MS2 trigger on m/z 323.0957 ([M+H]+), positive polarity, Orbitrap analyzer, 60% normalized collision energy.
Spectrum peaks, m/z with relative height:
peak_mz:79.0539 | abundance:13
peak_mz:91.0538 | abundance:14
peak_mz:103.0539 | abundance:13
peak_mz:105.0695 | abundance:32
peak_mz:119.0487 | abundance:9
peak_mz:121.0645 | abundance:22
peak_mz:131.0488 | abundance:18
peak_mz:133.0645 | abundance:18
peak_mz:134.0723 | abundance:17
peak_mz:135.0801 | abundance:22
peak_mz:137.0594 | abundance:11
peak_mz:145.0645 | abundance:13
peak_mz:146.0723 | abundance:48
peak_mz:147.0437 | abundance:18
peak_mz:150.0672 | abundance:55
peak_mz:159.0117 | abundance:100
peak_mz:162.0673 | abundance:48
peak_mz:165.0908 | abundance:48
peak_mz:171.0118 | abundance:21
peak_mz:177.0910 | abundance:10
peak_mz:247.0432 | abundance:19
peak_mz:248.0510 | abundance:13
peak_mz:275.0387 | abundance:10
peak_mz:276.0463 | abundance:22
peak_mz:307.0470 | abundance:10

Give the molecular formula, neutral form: C16H16ClFN2O2
Inferred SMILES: c1(OC)cc2c(cc1OC)CCN(c1ncc(Cl)cc1F)C2
